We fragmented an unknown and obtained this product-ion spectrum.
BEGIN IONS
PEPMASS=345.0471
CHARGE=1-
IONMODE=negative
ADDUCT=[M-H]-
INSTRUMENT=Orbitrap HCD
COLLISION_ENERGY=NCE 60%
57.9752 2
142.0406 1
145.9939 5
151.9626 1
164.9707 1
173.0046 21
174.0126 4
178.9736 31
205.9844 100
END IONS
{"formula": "C15H14N4O2S2", "smiles": "C=CC1OCCC1NC(=O)Nc1nc2ccc3scnc3c2s1"}
